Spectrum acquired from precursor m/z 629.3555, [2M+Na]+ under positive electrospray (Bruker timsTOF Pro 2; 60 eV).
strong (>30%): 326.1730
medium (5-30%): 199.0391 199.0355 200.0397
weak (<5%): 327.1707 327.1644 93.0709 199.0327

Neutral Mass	303.1834
Formula	C18H25NO3
Fragments	326.1730 C18H25NNaO3+; 199.0391 C12H7O3+; 93.0709 C7H9+
Rdbe	7
Smiles	CCN(C(=O)CCc1ccccc1C(=O)O)C1CCCCC1
